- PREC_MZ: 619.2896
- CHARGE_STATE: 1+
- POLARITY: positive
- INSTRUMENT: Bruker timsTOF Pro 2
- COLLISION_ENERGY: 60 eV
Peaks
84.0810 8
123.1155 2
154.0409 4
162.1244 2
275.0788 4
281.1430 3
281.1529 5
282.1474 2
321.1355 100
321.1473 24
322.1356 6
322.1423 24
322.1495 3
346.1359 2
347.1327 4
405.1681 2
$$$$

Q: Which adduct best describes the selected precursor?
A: [2M+Na]+
Q: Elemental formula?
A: C15H20F2N2O2
Q: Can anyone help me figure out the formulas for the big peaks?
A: 84.0810 C5H10N+
Q: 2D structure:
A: CC(C)CC1(CO)CCCN1C(=O)c1ncc(F)cc1F
